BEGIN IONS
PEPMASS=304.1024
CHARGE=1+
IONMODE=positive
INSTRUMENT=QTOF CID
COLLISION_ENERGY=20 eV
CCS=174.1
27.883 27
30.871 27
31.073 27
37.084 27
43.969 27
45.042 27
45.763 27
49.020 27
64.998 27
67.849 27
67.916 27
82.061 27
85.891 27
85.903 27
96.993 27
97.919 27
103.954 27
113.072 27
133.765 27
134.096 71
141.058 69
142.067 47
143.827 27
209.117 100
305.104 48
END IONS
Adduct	[M+H]+
Candidate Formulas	C12H17NO8 (-1.0 ppm), C10H17ClF3N3O2 (-3.4 ppm), C13H18FNO4S (+3.5 ppm), C8H19ClFN5O2S (+6.3 ppm), C14H9N9 (-9.8 ppm); 40 CHNOPSFCl formulas within 10 ppm
Formula	C13H18FNO4S
Smiles	Fc1ccc(NS(=O)(=O)CC2(OC)CCC2)c(OC)c1
Name	N-(4-fluoro-2-methoxyphenyl)-1-(1-methoxycyclobutyl)methanesulfonamide
